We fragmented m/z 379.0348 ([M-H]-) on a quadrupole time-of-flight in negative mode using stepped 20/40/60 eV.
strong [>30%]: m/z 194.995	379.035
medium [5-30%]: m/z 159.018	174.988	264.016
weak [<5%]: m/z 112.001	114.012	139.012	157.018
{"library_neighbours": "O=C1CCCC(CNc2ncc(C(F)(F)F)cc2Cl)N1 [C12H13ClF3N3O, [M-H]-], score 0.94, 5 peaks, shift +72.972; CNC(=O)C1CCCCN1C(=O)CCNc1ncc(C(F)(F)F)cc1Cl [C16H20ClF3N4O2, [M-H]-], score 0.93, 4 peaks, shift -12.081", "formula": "C14H13Cl2F3N4O", "fragments": "194.995 C6H3ClF3N2-, 174.988 C6H2ClF2N2-, 159.018 C6H2F3N2-", "smiles": "n1(C)cc(Cl)cc1C(=O)NCCNc1ncc(C(F)(F)F)cc1Cl"}
